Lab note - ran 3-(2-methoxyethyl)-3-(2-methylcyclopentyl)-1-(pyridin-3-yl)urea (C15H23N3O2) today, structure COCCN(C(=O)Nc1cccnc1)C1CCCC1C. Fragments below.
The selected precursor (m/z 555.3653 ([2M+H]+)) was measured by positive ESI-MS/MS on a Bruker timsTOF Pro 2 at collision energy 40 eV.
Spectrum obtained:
{"productMz": [278.187,158.154,121.039,76.077,66.033],
 "relInt": [999,347,141,37,28]}
